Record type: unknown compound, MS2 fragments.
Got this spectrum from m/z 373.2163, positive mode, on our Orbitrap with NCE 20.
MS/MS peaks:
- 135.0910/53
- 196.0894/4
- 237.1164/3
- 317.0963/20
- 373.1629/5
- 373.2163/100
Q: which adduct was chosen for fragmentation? [M+H]+. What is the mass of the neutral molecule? 372.2096. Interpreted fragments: 237.1164 C11H17N4S+; 196.0894 C9H14N3S+; 135.0910 C8H11N2+. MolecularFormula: C19H28N6S. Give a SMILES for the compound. n1(C)nc2c(c1CN1CCN(c3nc(SC)nc(C)c3C)CC1)CCC2.
